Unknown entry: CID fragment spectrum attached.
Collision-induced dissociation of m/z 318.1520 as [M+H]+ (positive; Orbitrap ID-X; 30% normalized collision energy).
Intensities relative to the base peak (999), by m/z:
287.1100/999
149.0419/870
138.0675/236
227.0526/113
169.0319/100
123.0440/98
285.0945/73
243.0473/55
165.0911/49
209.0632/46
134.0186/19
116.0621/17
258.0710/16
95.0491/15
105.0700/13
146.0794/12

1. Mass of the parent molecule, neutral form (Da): 317.1449
2. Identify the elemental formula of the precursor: C18H24NO2S+
3. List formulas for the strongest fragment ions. 287.1100 C17H19O2S+; 149.0419 C9H9S+; 138.0675 C8H10O2+
4. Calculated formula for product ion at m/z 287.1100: C17H19O2S+
5. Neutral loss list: CH5N (methylamine) to 287.1100
6. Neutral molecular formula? C18H23NO2S
7. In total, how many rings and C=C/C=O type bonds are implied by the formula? 8
8. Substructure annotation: methoxy, secondary amine, benzene ring
9. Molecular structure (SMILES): CNC(C)Cc1ccccc1Sc1ccc(OC)c(OC)c1
